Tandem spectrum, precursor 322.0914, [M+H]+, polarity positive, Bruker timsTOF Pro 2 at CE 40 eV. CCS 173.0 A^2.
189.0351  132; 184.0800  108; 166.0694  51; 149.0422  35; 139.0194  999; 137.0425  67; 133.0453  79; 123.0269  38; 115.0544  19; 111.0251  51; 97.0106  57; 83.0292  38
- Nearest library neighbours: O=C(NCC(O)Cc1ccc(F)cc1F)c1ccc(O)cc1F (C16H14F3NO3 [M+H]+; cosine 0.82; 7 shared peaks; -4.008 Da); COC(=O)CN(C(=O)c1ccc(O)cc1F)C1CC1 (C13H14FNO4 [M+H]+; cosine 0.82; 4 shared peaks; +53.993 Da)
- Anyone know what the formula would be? C16H16FNO3S
- Determine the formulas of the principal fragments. 189.0351 C11H6FO2+; 139.0194 C7H4FO2+; 111.0251 C6H4FO+; 97.0106 C5H5S+; 83.0292 C5H4F+
- SMILES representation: O=C(c1ccc(F)cc1O)N1CC(CO)C(c2ccsc2)C1
